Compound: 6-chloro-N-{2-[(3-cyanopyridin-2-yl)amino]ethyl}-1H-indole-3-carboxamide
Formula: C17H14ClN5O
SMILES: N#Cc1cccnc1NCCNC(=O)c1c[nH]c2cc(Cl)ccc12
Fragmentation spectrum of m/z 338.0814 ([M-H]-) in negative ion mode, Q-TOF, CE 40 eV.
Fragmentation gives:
big peaks (> 30 %) | 150.0117 [C8H5ClN-] 161.0831 [C8H9N4-]
mid-size peaks (5–30 %) | 118.0413 [C6H4N3-] 175.0065 [C9H4ClN2-] 189.0222 [C10H6ClN2-]
Collision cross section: 185.0
